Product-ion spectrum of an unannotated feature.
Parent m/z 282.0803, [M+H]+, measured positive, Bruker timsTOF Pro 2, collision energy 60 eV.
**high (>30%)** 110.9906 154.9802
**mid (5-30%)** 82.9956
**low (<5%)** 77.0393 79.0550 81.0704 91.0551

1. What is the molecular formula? C13H15NO4S
2. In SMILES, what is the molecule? c1cc(C(=O)O)sc1C(=O)N1CCC2(CCOC2)C1
3. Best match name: 5-{2-oxa-7-azaspiro[4.4]nonane-7-carbonyl}thiophene-2-carboxylic acid
